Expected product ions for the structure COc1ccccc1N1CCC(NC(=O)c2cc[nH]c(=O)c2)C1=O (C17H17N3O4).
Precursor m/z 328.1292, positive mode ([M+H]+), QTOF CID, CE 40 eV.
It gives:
**large (>30%)** 121.053 / 130.066 / 136.077 / 162.092
**medium (5-30%)** 94.029 / 120.045 / 122.024 / 131.073 / 134.061 / 147.068 / 149.048 / 162.056 / 175.064 / 190.087
